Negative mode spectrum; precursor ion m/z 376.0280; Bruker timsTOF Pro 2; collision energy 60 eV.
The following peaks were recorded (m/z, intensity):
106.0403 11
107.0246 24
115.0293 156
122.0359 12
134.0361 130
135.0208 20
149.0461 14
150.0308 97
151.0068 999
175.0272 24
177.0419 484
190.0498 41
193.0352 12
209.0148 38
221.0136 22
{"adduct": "[M-H]-", "precursor_ion": "C15H11ClN5O3S-", "fragments": "209.0148 C7H5N4O2S-; 177.0419 C7H5N4O2-", "formula": "C15H12ClN5O3S", "groups": "amide, phenol, thioether, benzene ring, pyrimidine, aryl chloride", "smiles": "Cc1nc2c(=O)[nH]c(SCC(=O)Nc3cccc(Cl)c3)nc2nc1O"}
